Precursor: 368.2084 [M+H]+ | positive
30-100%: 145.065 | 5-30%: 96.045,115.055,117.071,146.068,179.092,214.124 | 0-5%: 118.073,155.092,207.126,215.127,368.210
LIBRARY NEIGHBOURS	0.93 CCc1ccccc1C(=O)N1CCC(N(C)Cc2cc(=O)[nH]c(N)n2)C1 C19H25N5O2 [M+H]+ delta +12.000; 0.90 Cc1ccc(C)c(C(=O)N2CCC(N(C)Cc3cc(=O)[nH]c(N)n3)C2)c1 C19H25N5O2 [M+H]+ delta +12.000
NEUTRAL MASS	367.2008
CANDIDATE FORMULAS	C12H27ClFN9O (0.0 ppm), C20H25N5O2 (+0.8 ppm), C17H31F2NO3S (+5.0 ppm), C20H30FNO2S (+8.2 ppm), C15H23F2N9 (-9.1 ppm); 34 CHNOPSFCl formulas within 10 ppm
FORMULA	C20H25N5O2
GROUPS	amide, tertiary amine, benzene ring, pyrrolidine, pyrimidine
SMILES	CN(Cc1cc(=O)[nH]c(N)n1)C1CCN(C(=O)c2cccc3c2CCC3)C1
INSTRUMENT	Bruker timsTOF Pro 2
COLLISION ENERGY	40 eV
CCS	186.3
